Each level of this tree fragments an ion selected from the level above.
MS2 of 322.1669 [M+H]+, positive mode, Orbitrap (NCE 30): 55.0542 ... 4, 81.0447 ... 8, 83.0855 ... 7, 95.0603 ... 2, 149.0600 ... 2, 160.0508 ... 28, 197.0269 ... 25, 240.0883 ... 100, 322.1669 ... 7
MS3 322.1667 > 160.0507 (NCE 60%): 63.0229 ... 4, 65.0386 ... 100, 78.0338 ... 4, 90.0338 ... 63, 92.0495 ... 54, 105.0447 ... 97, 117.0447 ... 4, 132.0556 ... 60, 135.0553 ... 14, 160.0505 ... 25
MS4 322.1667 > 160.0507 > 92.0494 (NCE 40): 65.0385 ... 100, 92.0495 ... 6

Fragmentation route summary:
C18H20N5O+ -(C10H14N2)-> C8H6N3O+
1. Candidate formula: C18H19N5O
2. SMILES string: O=C(Nc1nc2ccccc2n1C1CCCCC1)c1ccncn1
3. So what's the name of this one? N-(1-cyclohexyl-1H-1,3-benzodiazol-2-yl)pyrimidine-4-carboxamide
